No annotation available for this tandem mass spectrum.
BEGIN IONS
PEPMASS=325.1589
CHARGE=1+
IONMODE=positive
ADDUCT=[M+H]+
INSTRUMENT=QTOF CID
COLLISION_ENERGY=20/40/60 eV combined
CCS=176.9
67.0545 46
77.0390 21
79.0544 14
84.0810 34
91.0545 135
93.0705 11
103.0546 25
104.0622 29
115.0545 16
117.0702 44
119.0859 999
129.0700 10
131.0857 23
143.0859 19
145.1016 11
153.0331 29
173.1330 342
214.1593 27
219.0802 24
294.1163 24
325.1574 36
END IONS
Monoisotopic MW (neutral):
324.1508
Formula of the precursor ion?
C16H25N2O3S+
Which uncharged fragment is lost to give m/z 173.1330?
C3H8N2O3S
Formula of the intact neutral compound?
C16H24N2O3S
Functional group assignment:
amide, sulfonamide, benzene ring
Molecular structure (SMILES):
N(CC1(c2ccc(C)c(C)c2)CCC1)C(=O)CS(=O)(=O)NC
